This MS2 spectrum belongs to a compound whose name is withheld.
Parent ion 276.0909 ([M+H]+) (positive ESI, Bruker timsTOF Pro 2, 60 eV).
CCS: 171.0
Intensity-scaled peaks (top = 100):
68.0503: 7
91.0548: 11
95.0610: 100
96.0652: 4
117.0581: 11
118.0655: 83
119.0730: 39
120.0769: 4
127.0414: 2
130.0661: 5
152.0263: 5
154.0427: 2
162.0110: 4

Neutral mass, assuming [M+H]+: 276.0909 - 1.0073 = 275.0836 Da.
31 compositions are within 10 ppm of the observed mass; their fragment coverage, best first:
C9H11F2N5O3 +2.3 ppm, 98%
C13H14N3O2P +4.6 ppm, 98%
C14H14ClN3O +3.9 ppm, 97%
Tied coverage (C14H14ClN3O / C9H11F2N5O3). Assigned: C14H14ClN3O | +3.9 ppm | RDBE 9
Fragment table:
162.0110 C9H5ClN+, loss of C5H10N2O
152.0263 C8H7ClN+, loss of C6H8N2O
130.0661 C9H8N+, loss of C5H7ClN2O
119.0730 C8H9N+, loss of C6H6ClN2O
118.0655 C8H8N+, loss of C6H7ClN2O
117.0581 C8H7N+, loss of C6H8ClN2O
95.0610 C5H7N2+, loss of C9H8ClNO
91.0548 C7H7+, loss of C7H8ClN3O; benzyl/tropylium
68.0503 C4H6N+, loss of C10H9ClN2O
Which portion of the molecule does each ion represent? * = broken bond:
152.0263 *N1CCc2c(Cl)cccc21
119.0730 *c1cccc2c1CCN2*
118.0655 *c1cccc2c1CCN2*
117.0581 *c1cccc2c1CCN2*
With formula C14H14ClN3O, the structure that explains the spectrum is Cn1cc(CC(=O)N2CCc3c(Cl)cccc32)cn1.
